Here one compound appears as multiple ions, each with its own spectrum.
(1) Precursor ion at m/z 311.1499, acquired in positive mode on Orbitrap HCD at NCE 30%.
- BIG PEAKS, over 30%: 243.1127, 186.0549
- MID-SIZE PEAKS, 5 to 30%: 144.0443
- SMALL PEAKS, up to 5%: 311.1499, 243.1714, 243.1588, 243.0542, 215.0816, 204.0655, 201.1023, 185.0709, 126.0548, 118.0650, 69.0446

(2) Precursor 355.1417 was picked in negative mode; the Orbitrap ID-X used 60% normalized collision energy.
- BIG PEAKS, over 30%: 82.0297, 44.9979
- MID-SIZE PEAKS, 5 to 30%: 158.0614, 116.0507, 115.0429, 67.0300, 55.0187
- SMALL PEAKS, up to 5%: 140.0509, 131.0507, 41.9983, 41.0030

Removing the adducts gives 310.1426 from 311.1499 as [M+H]+, 310.1435 from 355.1417 as [M+HCOO]-.
Molecular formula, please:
C17H18N4O2
What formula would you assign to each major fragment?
from the [M+H]+ precursor, 243.1127 C14H15N2O2+; 215.0816 C12H11N2O2+; 186.0549 C11H8NO2+; 144.0443 C9H6NO+; 118.0650 C8H8N+
Structure, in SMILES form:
Cc1onc(-c2ccccc2)c1C(=O)NCCCn1ccnc1
